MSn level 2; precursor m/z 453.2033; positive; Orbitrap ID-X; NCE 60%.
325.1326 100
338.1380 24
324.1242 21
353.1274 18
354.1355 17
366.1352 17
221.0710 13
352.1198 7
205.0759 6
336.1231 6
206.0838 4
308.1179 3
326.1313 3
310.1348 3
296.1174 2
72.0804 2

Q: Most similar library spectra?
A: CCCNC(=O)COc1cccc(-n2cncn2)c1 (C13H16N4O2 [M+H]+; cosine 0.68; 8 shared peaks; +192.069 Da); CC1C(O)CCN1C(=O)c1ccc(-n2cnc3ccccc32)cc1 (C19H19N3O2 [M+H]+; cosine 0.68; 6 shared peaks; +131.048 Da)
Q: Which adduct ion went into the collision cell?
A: [M+H]+
Q: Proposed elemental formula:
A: C26H24N6O2
Q: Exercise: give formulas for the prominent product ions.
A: 366.1352 C22H16N5O+; 354.1355 C21H16N5O+; 324.1242 C20H14N5+
Q: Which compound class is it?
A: Diazanaphthalenes / Benzodiazines
Q: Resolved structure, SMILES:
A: CC(C)NC(=O)COc1cccc(-c2nc(Nc3ccc4[nH]ncc4c3)c3ccccc3n2)c1
